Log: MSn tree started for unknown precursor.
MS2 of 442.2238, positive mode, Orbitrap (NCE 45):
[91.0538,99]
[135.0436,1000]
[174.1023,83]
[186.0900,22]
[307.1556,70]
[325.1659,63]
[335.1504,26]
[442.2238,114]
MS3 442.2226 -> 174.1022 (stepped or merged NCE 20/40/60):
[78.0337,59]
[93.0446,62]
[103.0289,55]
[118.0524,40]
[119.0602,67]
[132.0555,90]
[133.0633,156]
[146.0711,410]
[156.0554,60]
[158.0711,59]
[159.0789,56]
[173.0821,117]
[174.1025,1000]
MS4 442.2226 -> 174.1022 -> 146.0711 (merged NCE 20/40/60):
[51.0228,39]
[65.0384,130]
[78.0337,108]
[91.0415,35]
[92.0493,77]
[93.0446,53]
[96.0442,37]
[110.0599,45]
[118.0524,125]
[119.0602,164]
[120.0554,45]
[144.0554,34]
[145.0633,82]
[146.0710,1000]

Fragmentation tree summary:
C26H28N5O2+ -(C16H16N2O2)-> C10H12N3+ -(C2H4)-> C8H8N3+
{"adduct": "[M+H]+", "formula": "C26H27N5O2", "class": "Organoheterocyclic compounds > Piperidines", "smiles": "COc1ccccc1C(=O)N1CCCC2(C1)Nc1cccnc1N=C2NCc1ccccc1"}
